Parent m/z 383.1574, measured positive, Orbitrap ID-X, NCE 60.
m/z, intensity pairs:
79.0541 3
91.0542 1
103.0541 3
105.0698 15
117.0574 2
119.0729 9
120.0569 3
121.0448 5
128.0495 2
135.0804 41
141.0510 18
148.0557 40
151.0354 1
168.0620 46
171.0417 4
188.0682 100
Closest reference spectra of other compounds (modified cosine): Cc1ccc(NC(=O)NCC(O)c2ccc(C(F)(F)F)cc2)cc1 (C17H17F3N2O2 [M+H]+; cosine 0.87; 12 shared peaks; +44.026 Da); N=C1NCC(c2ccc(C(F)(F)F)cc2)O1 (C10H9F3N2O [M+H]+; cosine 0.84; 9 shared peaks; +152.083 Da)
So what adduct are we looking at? [M+H]+
Which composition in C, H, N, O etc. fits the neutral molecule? C19H21F3N2O3
Elucidated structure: COc1ccc(CCNC(=O)NCC(O)c2ccc(C(F)(F)F)cc2)cc1
